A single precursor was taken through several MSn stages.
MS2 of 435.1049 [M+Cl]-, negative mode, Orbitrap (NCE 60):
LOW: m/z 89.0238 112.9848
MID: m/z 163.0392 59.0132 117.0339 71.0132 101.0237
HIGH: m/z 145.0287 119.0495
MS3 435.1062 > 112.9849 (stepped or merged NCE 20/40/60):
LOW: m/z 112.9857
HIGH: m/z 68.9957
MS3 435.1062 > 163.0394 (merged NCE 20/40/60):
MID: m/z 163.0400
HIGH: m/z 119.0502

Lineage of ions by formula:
C18H24ClO10- -(C9H17ClO7)-> C9H7O3-
{"formula": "C18H24O10", "class": "Lipids and lipid-like molecules / Glycerolipids", "name": "Regaloside H", "smiles": "O=C(C=Cc1ccc(O)cc1)OC(CO)COC1OC(CO)C(O)C(O)C1O"}
